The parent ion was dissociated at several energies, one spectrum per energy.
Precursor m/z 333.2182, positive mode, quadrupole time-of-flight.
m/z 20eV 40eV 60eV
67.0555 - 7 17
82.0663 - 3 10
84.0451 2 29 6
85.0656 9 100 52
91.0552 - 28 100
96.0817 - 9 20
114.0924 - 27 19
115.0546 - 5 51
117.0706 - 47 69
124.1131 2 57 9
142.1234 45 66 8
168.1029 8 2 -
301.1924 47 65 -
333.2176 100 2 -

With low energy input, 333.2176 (C19H29N2O3+) is the prominent product ion; with high energy input, 91.0552 (C7H7+) is.
adduct	[M+H]+
fragments	301.1924 C18H25N2O2+, 142.1234 C8H16NO+, 124.1131 C8H14N+, 117.0706 C9H9+, 115.0546 C9H7+, 114.0924 C6H12NO+, 96.0817 C6H10N+, 91.0552 C7H7+
formula	C19H28N2O3
smiles	COCC(Cc1ccccc1)NC(=O)N1CC(C)OC2(CCC2)C1
